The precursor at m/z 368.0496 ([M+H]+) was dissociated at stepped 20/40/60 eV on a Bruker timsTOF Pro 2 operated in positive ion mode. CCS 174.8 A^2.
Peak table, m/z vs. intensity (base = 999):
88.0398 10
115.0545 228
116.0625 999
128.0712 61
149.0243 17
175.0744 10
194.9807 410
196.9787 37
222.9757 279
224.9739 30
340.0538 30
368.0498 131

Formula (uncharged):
C16H18BrNO4
Tentative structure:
O=C(O)CC1CN(C(=O)C2(c3ccc(Br)cc3)CC2)CCO1
Give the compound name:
2-{4-[1-(4-bromophenyl)cyclopropanecarbonyl]morpholin-2-yl}acetic acid
